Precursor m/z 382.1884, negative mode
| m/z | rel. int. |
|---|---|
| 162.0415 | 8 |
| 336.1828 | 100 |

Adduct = [M+HCOO]-
Candidate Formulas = C19H23N5O (-0.2 ppm), C15H28FNO6 (+0.4 ppm), C11H25ClFN9 (-1.0 ppm), C16H24FN5O2 (-3.6 ppm), C16H29F2NO2S (+4.4 ppm); 11 CHNOPSFCl formulas within 5 ppm
Formula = C19H23N5O
Precursor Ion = C20H24N5O3-
Fragments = 336.1828 C19H22N5O-, 162.0415 C6H4N5O-
Neutral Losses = CH2O2 (formic acid from the adduct) to 336.1828
Smiles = Cc1ccc(C2(CNc3nc4[nH]ncc4c(=O)[nH]3)CCCC2)c(C)c1
Name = 6-({[1-(2,4-dimethylphenyl)cyclopentyl]methyl}amino)-1H,4H,7H-pyrazolo[3,4-d]pyrimidin-4-one
Instrument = Orbitrap ID-X, MSn scans merged into one pseudo-MS2
Collision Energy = merged NCE 15/20/40/60
